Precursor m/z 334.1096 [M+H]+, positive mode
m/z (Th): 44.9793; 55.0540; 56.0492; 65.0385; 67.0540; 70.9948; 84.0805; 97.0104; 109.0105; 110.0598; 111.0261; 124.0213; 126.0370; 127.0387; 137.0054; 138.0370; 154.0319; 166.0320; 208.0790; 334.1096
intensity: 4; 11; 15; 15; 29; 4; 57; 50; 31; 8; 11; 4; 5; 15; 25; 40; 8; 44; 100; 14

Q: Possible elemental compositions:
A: C18H12FN5O (-0.8 ppm), C12H17ClF5N3 (-2.4 ppm), C11H24ClNO6S (+3.1 ppm), C17H19NO4S (-3.5 ppm), C13H15N7O2S (+4.6 ppm); 34 CHNOPSFCl formulas within 5 ppm
Q: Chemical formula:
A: C17H19NO4S
Q: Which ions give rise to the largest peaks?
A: 208.0790 C11H14NOS+, 166.0320 C8H8NOS+, 138.0370 C7H8NS+, 137.0054 C7H5OS+, 109.0105 C6H5S+, 97.0104 C5H5S+, 84.0805 C5H10N+, 67.0540 C5H7+
Q: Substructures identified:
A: amide, piperidine, thiophene
Q: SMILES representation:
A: c1cc(CC(=O)N2CCC(Oc3cc(C)oc(=O)c3)CC2)cs1
Q: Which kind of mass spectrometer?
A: Orbitrap ID-X, MSn scans merged into one pseudo-MS2
Q: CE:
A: merged NCE 15/20/40/60
